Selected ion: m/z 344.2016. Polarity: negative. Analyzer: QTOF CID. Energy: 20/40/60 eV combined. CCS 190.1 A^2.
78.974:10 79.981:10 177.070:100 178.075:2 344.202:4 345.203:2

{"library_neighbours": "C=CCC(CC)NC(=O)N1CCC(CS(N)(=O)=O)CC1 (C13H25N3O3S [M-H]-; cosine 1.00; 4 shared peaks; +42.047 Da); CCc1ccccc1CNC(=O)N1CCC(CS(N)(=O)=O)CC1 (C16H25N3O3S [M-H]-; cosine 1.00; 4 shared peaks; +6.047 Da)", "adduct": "[M-H]-", "candidate_formulas": "C16H31N3O3S (+0.8 ppm), C16H29ClFN5 (-2.0 ppm), C11H26F3N7O2 (-3.3 ppm), C9H28FN9O2S (+5.2 ppm); 23 CHNOPSFCl formulas within 10 ppm", "formula": "C16H31N3O3S", "fragments": "177.070 C6H13N2O2S-; 79.981 H2NO2S-; 78.974 HNO2S-", "smiles": "CC(CC1CCCCC1)NC(=O)N1CCC(CS(N)(=O)=O)CC1"}
